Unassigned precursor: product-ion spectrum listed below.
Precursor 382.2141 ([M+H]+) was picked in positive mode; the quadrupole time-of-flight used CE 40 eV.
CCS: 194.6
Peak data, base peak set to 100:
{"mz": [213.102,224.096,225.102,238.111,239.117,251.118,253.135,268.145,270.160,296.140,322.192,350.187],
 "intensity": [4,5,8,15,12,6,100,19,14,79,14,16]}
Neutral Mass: 381.2052
Neutral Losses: CH4O (methanol) to 350.187
Formula: C22H27N3O3
Groups: amide; methoxy; benzene ring; piperidine; pyrimidine
Smiles: COc1ccc(-c2ccnc(C3CCN(C(=O)C(OC)C4CC4)CC3)n2)cc1
